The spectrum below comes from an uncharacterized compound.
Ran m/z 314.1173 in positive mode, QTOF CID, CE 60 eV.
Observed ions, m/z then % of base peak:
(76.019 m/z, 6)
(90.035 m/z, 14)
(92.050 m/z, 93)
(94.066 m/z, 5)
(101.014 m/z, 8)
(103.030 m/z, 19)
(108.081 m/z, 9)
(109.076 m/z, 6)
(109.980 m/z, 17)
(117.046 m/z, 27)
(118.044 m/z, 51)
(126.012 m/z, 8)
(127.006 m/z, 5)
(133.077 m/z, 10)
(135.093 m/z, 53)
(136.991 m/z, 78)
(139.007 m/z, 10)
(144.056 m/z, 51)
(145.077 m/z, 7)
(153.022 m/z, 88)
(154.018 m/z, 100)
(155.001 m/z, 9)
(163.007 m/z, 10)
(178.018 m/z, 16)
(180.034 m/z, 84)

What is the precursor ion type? [M+H]+
Identify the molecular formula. C16H16ClN5
Q: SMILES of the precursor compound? Cc1ccnc(N2CCN(c3ncc(C#N)cc3Cl)CC2)c1
